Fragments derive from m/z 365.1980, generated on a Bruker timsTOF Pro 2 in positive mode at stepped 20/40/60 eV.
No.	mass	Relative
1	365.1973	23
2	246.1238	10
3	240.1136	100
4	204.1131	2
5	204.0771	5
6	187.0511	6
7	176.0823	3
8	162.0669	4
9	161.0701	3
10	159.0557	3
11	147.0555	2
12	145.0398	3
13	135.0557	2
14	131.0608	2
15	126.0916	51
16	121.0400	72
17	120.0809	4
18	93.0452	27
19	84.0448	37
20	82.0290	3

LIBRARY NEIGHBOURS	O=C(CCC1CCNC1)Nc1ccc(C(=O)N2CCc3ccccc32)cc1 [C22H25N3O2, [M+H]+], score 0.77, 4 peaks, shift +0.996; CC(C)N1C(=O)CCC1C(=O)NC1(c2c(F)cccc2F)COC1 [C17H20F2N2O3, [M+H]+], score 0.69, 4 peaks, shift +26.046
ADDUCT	[M+H]+
CANDIDATE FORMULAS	C21H24N4O2 (+2.2 ppm), C19H29N2O3P (-2.4 ppm), C13H28F4N4OS (-3.5 ppm), C17H20N10 (+9.6 ppm); 49 CHNOPSFCl formulas within 10 ppm
FORMULA	C21H24N4O2
SMILES	CC(C)N1CC(Nc2ncccc2C(=O)N2CCc3ccccc32)CC1=O
